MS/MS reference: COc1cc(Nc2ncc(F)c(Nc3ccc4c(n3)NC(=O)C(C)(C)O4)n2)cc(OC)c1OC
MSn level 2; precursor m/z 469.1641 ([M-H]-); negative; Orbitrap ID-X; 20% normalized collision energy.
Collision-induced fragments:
- abundant, >30%: 469.162 [C22H22FN6O5-]
- less abundant, 5-30%: 454.139 [C21H19FN6O5-]
